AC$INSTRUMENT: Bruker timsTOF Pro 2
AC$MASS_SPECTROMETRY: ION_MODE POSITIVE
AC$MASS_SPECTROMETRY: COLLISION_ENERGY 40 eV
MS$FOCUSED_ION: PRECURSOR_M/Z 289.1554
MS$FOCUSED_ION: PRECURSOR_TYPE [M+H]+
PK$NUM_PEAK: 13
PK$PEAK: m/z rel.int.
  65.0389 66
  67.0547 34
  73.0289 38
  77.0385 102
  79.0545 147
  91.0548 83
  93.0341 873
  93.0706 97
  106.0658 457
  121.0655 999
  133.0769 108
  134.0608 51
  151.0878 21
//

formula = C16H20N2O3
smiles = CCc1cccc(C(=O)NC2C3CCC(C3)C2C(=O)O)n1
